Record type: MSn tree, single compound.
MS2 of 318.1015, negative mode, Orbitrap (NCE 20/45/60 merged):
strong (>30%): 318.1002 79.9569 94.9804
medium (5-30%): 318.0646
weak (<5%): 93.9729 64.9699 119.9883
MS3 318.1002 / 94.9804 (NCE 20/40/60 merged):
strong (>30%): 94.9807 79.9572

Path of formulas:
C13H20NO6S-, minus C12H17NO3 gives CH3O3S-
Q: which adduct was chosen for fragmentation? [M-H]-
Molecular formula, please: C13H21NO6S
Resolved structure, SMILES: CCN(CC(O)CS(=O)(=O)O)c1cc(OC)cc(OC)c1
What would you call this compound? DAOS
